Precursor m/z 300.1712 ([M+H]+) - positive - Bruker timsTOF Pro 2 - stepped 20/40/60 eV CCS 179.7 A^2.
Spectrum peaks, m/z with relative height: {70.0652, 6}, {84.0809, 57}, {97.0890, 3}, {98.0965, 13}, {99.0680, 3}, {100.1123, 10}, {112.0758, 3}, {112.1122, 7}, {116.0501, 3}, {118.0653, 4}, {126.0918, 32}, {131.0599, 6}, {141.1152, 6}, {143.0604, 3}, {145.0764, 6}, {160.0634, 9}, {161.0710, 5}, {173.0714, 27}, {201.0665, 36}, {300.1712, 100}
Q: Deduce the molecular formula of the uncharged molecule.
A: C17H21N3O2
Q: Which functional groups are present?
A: amide, benzene ring, piperidine, pyrazole
Q: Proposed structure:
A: CC1CCCCN1C(=O)COc1ccc(-n2cccn2)cc1
Q: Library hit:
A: 1-(2-methylpiperidin-1-yl)-2-[4-(1H-pyrazol-1-yl)phenoxy]ethan-1-one
